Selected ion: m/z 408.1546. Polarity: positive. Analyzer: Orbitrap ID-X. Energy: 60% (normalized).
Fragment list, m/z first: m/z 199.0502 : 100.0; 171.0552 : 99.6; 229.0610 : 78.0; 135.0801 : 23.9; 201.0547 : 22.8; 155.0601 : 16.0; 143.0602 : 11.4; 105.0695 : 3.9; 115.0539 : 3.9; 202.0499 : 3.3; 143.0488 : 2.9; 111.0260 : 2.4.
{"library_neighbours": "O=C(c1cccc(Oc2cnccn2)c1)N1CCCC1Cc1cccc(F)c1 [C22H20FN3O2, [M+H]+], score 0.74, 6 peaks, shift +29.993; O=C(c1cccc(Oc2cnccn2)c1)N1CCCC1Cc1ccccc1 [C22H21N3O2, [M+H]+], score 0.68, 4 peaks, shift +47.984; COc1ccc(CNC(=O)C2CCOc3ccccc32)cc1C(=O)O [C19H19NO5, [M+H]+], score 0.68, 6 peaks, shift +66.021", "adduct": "[M+H]+", "formula": "C22H21N3O5", "fragments": "229.0610 C12H9N2O3+; 199.0502 C11H7N2O2+; 171.0552 C10H7N2O+; 155.0601 C10H7N2+; 143.0602 C9H7N2+; 135.0801 C9H11O+; 115.0539 C9H7+; 105.0695 C8H9+", "rdbe": "14", "groups": "amide; methoxy; benzene ring", "smiles": "c1cc(=O)n(CC(=O)NCCc2ccccc2OC)nc1-c1ccc2c(c1)OCO2"}
